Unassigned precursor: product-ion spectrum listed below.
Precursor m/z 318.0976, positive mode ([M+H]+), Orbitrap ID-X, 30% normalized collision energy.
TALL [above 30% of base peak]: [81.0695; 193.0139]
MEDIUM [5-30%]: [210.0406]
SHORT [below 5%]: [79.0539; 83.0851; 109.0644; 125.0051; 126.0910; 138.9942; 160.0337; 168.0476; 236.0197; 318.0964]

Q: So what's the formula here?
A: C17H19NOS2
Q: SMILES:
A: O=C(NCCc1ccc(-c2cccs2)s1)C1CC=CCC1
Q: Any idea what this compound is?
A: N-(2-{[2,2'-bithiophene]-5-yl}ethyl)cyclohex-3-ene-1-carboxamide
